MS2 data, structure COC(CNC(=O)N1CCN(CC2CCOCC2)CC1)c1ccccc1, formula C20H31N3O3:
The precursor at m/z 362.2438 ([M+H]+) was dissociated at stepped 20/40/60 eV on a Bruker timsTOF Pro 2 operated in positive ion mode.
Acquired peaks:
                  mz    RelativeIntensity                label
             69.0700                    3                C5H9+
             81.0699                    4                C6H9+
             97.0666                    3               C6H9O+
             99.0807                   22              C6H11O+
            185.1655                  100           C10H21N2O+
            211.1442                    4          C11H19N2O2+
            330.2179                   10          C19H28N3O2+
            362.2434                    3          C20H32N3O3+
Collision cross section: 186.9
